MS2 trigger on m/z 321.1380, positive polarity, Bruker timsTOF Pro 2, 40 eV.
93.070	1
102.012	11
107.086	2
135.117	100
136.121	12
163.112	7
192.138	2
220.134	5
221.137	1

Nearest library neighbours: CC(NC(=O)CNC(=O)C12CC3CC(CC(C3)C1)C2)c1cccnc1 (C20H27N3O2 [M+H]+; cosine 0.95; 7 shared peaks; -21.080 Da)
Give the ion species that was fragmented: [M+H]+
Formulas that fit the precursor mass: C15H20N4O2S (+0.1 ppm), C10H20F4N4OS (+4.1 ppm), C17H18F2N2O2 (-9.1 ppm), C11H21F4N2O2P (+9.5 ppm); 48 CHNOPSFCl formulas within 10 ppm
Neutral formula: C15H20N4O2S
Label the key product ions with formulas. 163.112 C11H15O+, 135.117 C10H15+, 102.012 C2H4N3S+
Any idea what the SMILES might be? C12CC3CC(C1)CC(C(=O)NCC(=O)Nc1nncs1)(C2)C3
